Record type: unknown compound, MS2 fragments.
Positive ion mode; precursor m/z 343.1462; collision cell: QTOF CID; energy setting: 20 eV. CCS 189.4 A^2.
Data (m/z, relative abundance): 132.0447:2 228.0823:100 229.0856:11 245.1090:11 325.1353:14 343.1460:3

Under [M+H]+, neutral M equals 343.1462 - 1.0073 = 342.1389 Da.
Formula: C19H19FN2O3, +2.8 ppm, RDBE 11 (one of 66 candidates at 10 ppm).
Diagnostic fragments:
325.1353 C19H18FN2O2+, loss of water (H2O)
245.1090 C14H14FN2O+, loss of C5H6O2
228.0823 C14H11FNO+, loss of C5H9NO2
Parts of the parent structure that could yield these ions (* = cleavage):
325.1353 *C1(C(=O)NCc2cccc(NC(=O)c3cccc(F)c3)c2)CCC1
245.1090 *NCc1cccc(NC(=O)c2cccc(F)c2)c1
228.0823 *Cc1cccc(NC(=O)c2cccc(F)c2)c1
It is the C19H19FN2O3 compound drawn as c1cc(CNC(=O)C2(O)CCC2)cc(NC(=O)c2cccc(F)c2)c1.
